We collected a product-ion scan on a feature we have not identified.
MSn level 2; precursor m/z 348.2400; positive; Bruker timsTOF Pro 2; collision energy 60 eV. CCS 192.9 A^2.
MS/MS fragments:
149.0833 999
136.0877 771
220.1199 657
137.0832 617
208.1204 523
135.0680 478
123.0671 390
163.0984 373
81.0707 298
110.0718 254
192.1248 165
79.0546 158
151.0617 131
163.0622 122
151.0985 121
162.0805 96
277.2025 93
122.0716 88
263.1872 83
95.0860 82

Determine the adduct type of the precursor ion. [M+H]+. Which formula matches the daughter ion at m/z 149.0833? C7H9N4+. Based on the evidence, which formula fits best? C18H29N5O2. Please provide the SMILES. CC(C)C1OCCCC1CNc1cc(N2CCN(C)C(=O)C2)ncn1.
